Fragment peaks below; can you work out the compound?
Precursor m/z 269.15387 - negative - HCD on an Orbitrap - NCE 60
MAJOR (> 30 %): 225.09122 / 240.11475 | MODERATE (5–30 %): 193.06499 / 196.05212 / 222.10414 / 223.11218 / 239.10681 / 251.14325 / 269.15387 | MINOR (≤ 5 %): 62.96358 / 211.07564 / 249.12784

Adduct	[M-H]-
Neutral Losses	H2O (water) to 251.14325
Formula	C18H22O2
Smiles	c1c(CCC)ccc(O)c1-c1cc(CCC)ccc1O
Name	Tetrahydromagnolol
